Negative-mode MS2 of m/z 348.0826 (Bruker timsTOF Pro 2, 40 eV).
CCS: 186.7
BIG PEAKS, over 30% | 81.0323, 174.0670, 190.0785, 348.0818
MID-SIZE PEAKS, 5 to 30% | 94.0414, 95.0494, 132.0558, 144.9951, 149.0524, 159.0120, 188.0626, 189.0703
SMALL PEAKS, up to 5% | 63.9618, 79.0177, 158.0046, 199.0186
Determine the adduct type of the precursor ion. [M-H]-
So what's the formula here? C16H16FN3O3S
Does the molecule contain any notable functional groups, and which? aniline nitrogen, sulfonamide, benzene ring, furan, pyrazole, aryl fluoride
SMILES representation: Cc1cc(S(=O)(=O)Nc2ccnn2Cc2ccc(F)cc2)c(C)o1
